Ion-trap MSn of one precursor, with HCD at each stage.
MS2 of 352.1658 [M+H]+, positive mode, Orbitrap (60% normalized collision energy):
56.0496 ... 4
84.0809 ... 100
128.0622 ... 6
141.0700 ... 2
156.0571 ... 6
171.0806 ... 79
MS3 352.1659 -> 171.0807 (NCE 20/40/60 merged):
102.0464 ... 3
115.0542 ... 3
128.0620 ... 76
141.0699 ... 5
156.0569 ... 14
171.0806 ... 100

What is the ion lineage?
C20H22N3O3+ -(C8H11N3O2)-> C12H11O+
{"formula": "C20H21N3O3", "smiles": "c12cccc(CC(=O)N3CCCCC3c3ncon3)c1cc(OC)cc2"}
